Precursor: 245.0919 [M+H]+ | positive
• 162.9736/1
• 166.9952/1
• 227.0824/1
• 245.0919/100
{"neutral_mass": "244.0848", "formula": "C13H12N2O3", "smiles": "O=C(O)c1nc(-c2ccccc2)n2c1COCC2", "instrument": "Orbitrap ID-X", "collision_energy": "20% (normalized)"}
